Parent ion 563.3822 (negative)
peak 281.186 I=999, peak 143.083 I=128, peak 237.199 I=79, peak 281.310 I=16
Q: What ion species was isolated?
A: [2M-H]-
Q: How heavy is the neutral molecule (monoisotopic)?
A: 282.1943
Q: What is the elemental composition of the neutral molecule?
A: C15H26N2O3
Q: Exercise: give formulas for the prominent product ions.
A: 281.186 C15H25N2O3-; 237.199 C14H25N2O-; 143.083 C6H11N2O2-
Q: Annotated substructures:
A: carboxylic acid; amide; tertiary amine; piperazine
Q: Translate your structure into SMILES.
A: O=C(O)CN1CCN(C(=O)CCC2CCCCC2)CC1
Q: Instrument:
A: Bruker timsTOF Pro 2
Q: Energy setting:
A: stepped 20/40/60 eV
Q: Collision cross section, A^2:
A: 247.1
